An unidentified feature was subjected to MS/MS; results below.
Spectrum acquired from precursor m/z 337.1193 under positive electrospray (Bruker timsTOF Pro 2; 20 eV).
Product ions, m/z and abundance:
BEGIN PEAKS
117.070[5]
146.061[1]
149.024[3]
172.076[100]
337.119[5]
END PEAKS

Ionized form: [M+H]+
Determine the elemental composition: C19H16N2O4
Resolved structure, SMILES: CC(NC(=O)c1cccc(C(=O)O)c1)c1ncc(-c2ccccc2)o1
